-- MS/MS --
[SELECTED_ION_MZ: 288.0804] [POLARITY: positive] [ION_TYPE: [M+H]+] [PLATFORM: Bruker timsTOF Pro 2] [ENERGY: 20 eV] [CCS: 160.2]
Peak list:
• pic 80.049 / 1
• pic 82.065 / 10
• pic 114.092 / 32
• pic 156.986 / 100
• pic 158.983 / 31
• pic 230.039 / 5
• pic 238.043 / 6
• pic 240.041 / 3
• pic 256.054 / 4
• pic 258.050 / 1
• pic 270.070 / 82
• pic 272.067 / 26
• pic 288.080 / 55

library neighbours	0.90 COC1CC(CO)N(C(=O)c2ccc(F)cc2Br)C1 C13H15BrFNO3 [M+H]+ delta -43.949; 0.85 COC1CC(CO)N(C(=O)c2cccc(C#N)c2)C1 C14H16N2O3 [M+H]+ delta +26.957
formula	C13H15ClFNO3
fragments	270.070 C13H14ClFNO2+, 256.054 C12H12ClFNO2+, 238.043 C12H10ClFNO+, 230.039 C10H10ClFNO2+, 156.986 C7H3ClFO+, 114.092 C6H12NO+, 82.065 C5H8N+
name	[(2S,4S)-1-(4-chloro-2-fluorobenzoyl)-4-methoxypyrrolidin-2-yl]methanol
smiles	COC1CC(CO)N(C(=O)c2ccc(Cl)cc2F)C1
